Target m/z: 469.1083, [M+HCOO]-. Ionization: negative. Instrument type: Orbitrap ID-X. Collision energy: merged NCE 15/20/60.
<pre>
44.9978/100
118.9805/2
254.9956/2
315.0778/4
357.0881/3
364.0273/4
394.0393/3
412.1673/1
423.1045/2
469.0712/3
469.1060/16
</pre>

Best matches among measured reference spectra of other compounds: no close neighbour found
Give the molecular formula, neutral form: C21H25ClO5S
Assign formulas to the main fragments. 315.0778 C18H16ClO3-
Which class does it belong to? Carbohydrates and carbohydrate conjugates
Suggested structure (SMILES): c1cc(Cc2cc(C3OC(SC)C(O)C(O)C3O)ccc2Cl)ccc1OCC
Compound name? Sotagliflozin
